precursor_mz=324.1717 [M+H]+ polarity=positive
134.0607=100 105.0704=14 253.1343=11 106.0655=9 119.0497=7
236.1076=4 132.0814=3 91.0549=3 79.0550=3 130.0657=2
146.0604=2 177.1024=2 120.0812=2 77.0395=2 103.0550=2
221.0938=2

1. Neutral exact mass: 323.1634
2. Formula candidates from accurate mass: C13H27Cl2N5 (+0.2 ppm), C17H26NO3P (-1.9 ppm), C9H22FN9OS (-2.4 ppm), C19H21N3O2 (+3.2 ppm), C16H25ClF3N (+5.1 ppm); 27 CHNOPSFCl formulas within 10 ppm
3. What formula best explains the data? C19H21N3O2
4. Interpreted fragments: 253.1343 C16H17N2O+; 236.1076 C16H14NO+; 134.0607 C8H8NO+; 132.0814 C9H10N+; 119.0497 C8H7O+; 106.0655 C7H8N+; 105.0704 C8H9+; 91.0549 C7H7+
5. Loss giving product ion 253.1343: C3H5NO
6. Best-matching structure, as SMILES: Cc1ccccc1C1C(=O)NCCN1Cc1cccc(C(N)=O)c1
7. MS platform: Bruker timsTOF Pro 2
8. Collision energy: 40 eV
9. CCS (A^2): 179.7
